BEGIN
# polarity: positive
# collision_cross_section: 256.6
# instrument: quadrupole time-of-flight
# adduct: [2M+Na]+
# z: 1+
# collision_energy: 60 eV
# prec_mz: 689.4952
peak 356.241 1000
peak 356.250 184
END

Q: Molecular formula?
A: C18H31N5O
